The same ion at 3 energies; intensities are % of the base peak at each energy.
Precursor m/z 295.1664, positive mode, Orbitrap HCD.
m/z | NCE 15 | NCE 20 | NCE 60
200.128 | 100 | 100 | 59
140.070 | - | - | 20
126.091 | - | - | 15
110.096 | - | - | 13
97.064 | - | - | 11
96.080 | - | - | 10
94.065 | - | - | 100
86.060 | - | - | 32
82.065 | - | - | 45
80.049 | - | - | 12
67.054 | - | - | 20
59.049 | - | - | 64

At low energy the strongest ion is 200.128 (C10H18NO3+), but at high energy 94.065 (C6H8N+) outgrows it.
Ion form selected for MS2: [M+H]+
What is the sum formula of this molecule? C15H22N2O4
What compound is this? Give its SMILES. CCOCC(=O)N1CC(OC)CC1COc1cccnc1
